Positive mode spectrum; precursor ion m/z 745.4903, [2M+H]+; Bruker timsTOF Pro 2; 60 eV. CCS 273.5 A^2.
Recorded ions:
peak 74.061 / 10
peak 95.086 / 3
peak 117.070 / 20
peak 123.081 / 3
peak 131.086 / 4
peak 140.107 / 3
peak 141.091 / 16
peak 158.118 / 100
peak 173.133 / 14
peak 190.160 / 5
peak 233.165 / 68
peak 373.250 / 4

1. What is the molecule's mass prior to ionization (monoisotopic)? 372.2413
2. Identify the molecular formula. C22H32N2O3
3. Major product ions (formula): 373.250 C22H33N2O3+; 233.165 C14H21N2O+; 190.160 C13H20N+; 173.133 C13H17+; 158.118 C8H16NO2+; 141.091 C8H13O2+; 117.070 C9H9+; 74.061 C3H8NO+
4. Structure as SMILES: CC(C)C1CC(CNC(=O)NC2CCOC3(CCOC3)C2)c2ccccc21
